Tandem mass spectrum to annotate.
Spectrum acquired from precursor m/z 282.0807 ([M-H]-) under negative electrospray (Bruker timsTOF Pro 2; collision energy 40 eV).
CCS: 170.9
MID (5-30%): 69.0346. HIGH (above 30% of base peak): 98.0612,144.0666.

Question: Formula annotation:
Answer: C13H17NO4S
Question: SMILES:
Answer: N1(C(=O)Cc2ccc(C)s2)CCC(O)(C(=O)O)CC1
